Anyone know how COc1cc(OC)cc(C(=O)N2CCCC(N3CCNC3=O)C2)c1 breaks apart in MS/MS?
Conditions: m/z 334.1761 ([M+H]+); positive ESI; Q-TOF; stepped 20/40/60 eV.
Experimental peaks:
334.1771 [0.55] <C17H24N3O4+>
248.1290 [0.05] <C14H18NO3+>
165.0554 [1.00] <C9H9O3+>
152.1192 [0.04] <C8H14N3+>
137.0603 [0.40] <C8H9O2+>
122.0367 [0.45]
109.0652 [0.04] <C7H9O+>
107.0495 [0.11] <C7H7O+>
107.0131 [0.09]
94.0416 [0.04]
92.0259 [0.05]
77.0387 [0.16] <C6H5+>
Ion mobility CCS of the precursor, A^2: 179.1
